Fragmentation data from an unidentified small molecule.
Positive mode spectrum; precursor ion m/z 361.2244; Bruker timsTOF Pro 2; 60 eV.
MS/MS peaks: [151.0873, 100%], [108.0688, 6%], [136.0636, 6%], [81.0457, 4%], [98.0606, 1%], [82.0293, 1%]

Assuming [M+H]+, subtracting the adduct gives 361.2244 - 1.0073 = 360.2171 Da for the neutral.
Of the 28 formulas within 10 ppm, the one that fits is C19H28N4O3 (+2.7 ppm, RDBE 8).
MS2 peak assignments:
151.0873 C8H11N2O+, loss of C11H18N2O2
136.0636 C7H8N2O+, loss of C12H21N2O2
108.0688 C6H8N2+, loss of C13H21N2O3
81.0457 C4H5N2+, loss of C15H24N2O3
Formula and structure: C19H28N4O3; CC(C)c1cc(C(=O)N2C(C(=O)N3CCCC3)CC3OCCC32)n(C)n1
